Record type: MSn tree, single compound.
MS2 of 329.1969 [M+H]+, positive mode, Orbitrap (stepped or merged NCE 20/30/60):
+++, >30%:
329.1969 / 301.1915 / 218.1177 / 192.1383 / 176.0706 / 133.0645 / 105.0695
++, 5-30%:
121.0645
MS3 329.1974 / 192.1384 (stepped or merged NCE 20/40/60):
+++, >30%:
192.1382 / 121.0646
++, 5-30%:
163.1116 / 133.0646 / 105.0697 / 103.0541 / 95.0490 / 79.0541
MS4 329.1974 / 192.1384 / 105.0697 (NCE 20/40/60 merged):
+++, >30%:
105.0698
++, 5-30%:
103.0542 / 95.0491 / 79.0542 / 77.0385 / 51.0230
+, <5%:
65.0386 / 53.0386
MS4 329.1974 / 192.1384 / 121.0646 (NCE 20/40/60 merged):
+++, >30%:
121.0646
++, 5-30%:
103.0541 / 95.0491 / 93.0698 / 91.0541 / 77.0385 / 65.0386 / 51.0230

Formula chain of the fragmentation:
C18H25N4O2+, minus C6H7N3O gives C12H18NO+, minus C4H9NO gives C8H9+
C18H25N4O2+, minus C6H7N3O gives C12H18NO+, minus C4H9N gives C8H9O+
- Empirical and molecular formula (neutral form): C18H24N4O2
- Candidate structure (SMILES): CCCOc1ccc2c(c1)CCN(C(=O)Cc1cn(CC)nn1)C2
